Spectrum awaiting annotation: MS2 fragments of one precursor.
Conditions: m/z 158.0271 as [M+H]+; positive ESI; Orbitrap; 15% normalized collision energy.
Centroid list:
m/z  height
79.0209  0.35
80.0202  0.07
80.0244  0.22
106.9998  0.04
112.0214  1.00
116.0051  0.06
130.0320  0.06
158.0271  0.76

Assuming [M+H]+, subtracting the adduct gives 158.0271 - 1.0073 = 157.0198 Da for the neutral.
Only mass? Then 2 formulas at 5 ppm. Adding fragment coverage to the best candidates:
C6H7NO2S +0.5 ppm, 80%
C4HF2N5 -1.1 ppm, 16%
With C6H7NO2S, the peak at m/z 112.0214 becomes C5H6NS+; with C4HF2N5 it stays unassigned.
Preferred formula C6H7NO2S -- +0.5 ppm, RDBE 4, strongest fragment support.
Assign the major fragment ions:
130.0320 C5H8NOS+, loss of carbon monoxide (CO)
112.0214 C5H6NS+, loss of formic acid (or H2O + CO) (CH2O2)
ID: Cc1nc(CC(=O)O)cs1  FORMULA: C6H7NO2S
